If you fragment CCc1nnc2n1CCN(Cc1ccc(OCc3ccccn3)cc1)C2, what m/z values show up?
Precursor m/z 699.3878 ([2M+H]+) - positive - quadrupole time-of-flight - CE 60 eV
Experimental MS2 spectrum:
peak_mz | rel_int [%] | Ion
---: | ---: | ---:
92.050 | 4 | C6H6N+
125.096 | 4 | 
151.098 | 3 | C7H11N4+
152.107 | 14 | 
198.092 | 18 | C13H12NO+
350.199 | 100 | C20H24N5O+
